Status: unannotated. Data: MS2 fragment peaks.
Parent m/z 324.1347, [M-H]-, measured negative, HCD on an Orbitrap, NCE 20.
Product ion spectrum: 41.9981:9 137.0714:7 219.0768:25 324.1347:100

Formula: C18H19N3O3
Rdbe: 11
Smiles: N1(c2ccccc2)CC(C(=O)Nc2onc3c2CCCC3)CC1=O
